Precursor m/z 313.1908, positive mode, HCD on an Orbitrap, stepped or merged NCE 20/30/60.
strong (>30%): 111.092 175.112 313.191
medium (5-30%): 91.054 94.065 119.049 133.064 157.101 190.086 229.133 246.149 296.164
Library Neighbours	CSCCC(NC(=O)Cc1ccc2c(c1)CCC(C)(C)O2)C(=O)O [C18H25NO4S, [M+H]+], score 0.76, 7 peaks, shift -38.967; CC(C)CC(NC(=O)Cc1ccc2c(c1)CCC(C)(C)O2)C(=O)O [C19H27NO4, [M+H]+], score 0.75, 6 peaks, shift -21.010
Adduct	[M+H]+
Candidate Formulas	C9H22F2N8O2 (+0.5 ppm), C19H24N2O2 (-0.8 ppm), C14H24F4N2O (+3.4 ppm), C13H30Cl2N4 (-3.9 ppm); 13 CHNOPSFCl formulas within 5 ppm
Formula	C19H24N2O2
Precursor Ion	C19H25N2O2+
Fragments	246.149 C15H20NO2+, 175.112 C12H15O+, 111.092 C6H11N2+
Smiles	c1cccn1CCNC(=O)Cc1ccc2c(c1)CCC(C)(C)O2
Name	2-(2,2-dimethyl-3,4-dihydro-2H-chromen-6-yl)-N-[2-(1H-pyrrol-1-yl)ethyl]acetamide
